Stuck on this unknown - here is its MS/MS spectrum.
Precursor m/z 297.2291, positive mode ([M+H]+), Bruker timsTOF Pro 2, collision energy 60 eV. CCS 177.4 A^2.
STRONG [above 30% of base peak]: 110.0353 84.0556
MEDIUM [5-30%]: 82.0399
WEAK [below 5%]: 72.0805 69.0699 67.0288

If [M+H]+ is correct, the neutral compound is 297.2291 - 1.0073 = 296.2218 Da.
Candidate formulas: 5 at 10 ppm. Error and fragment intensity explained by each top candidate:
C8H28N10S -0.3 ppm, 2%
C12H29FN4O3 -1.8 ppm, 1%
C15H28N4O2 +2.0 ppm, 100%
C10H29ClN8 +4.9 ppm, 60%
C8H25FN10O +7.2 ppm, 2%
Taking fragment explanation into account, C15H28N4O2 ranks highest (+2.0 ppm; RDBE 4).
Going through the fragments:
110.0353 C4H4N3O+, loss of C11H25NO
84.0556 C3H6N3+, loss of C12H23NO2
82.0399 C3H4N3+, loss of C12H25NO2
Give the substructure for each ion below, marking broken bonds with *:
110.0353 *C(=O)Nc1ccnn1*
84.0556 *Nc1ccnn1*
82.0399 *Nc1ccnn1*
Structure: C(CC)C(O)(CCC)CNC(=O)Nc1ccnn1C(C)C (C15H28N4O2).
